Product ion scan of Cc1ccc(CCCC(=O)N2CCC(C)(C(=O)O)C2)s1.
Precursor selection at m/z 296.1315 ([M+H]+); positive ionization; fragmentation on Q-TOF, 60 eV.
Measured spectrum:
77.039 (10) | 79.055 (3) | 82.066 (4) | 84.082 (32) | 91.055 (9) | 97.011 (22) | 99.027 (3) | 105.070 (9) | 110.019 (4) | 111.027 (100) | 112.076 (3) | 115.055 (4) | 116.063 (4) | 123.027 (4) | 124.034 (3) | 125.043 (16) | 134.019 (14) | 139.058 (4) | 149.043 (5)
